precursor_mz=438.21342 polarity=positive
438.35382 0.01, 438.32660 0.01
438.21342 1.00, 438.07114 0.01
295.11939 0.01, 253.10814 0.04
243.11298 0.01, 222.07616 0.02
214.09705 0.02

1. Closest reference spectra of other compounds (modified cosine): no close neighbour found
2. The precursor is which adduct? [M+H]+
3. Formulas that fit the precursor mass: C23H27N5O4 (-0.4 ppm), C18H35F4NO2S2 (+3.7 ppm), C26H26F3N3 (-4.0 ppm); 59 CHNOPSFCl formulas within 5 ppm
4. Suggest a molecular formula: C23H27N5O4
5. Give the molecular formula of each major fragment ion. 253.10814 C14H13N4O+
6. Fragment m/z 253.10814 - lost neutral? C9H15NO3
7. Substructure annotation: amide; methoxy; benzene ring; piperidine; imidazole
8. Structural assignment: COc1ccc(-c2nc3cnccn3c2NCCC(=O)N2CCC3(CC2)OCCO3)cc1
9. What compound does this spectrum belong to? 1-{1,4-DIOXA-8-AZASPIRO[4.5]DECAN-8-YL}-3-{[2-(4-METHOXYPHENYL)IMIDAZO[1,2-A]PYRAZIN-3-YL]AMINO}PROPAN-1-ONE
10. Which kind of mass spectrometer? Orbitrap ID-X
11. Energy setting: 20% (normalized)
